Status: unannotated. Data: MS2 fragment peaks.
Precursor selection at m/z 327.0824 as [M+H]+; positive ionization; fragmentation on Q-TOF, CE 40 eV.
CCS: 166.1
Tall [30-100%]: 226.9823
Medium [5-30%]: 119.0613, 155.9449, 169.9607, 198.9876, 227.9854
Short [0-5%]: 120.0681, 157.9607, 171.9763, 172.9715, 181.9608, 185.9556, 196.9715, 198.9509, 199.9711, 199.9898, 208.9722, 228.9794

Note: [M+H]+ assumed; M = 327.0824 - 1.0073 = 326.0751 Da.
The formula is C13H19BrN4O (+2.8 ppm, RDBE 6).
MS2 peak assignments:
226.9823 C8H8BrN2O+, loss of C5H12N2
198.9876 C7H8BrN2+, loss of C6H12N2O
169.9607 C6H5BrN+, loss of C7H15N3O
157.9607 C5H5BrN+, loss of C8H15N3O
155.9449 C5H3BrN+, loss of C8H17N3O
119.0613 C7H7N2+, loss of C6H13BrN2O
Substructure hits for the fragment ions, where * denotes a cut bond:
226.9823 *C(=O)c1cc(Br)cnc1N(C)C
198.9876 *c1cc(Br)cnc1N(C)C
157.9607 *c1cc(Br)cnc1*
155.9449 *c1cc(Br)cnc1*
Structure: NCC1CCN(C(=O)c2cc(Br)cnc2N(C)C)C1 (C13H19BrN4O).
